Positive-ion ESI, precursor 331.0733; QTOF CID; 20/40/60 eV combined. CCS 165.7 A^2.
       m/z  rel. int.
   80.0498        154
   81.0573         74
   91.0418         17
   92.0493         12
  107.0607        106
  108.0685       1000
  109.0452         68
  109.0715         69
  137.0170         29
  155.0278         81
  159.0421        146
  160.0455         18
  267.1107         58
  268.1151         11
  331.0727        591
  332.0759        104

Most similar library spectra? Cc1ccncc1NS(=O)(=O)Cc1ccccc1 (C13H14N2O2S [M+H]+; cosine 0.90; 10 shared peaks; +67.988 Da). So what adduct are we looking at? [M+H]+. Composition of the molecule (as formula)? C14H13F3N2O2S. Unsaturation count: 8. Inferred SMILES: Cc1ncccc1NS(=O)(=O)Cc1ccccc1C(F)(F)F.
